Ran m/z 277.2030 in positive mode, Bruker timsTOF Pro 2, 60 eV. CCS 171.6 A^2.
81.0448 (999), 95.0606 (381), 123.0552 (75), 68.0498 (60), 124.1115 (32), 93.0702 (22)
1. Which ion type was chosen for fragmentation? [M+H]+
2. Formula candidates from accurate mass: C12H25FN4O2 (-1.6 ppm), C15H24N4O (+2.6 ppm), C13H29N2O2P (-3.4 ppm), C15H32S2 (+4.3 ppm), C12H28N4OS (-9.6 ppm); 8 CHNOPSFCl formulas within 10 ppm
3. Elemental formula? C15H24N4O
4. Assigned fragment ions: 124.1115 C8H14N+, 123.0552 C6H7N2O+, 95.0606 C5H7N2+, 81.0448 C4H5N2+, 68.0498 C4H6N+
5. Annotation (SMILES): CN1CCCC2(CCN(C(=O)CCc3c[nH]cn3)C2)C1
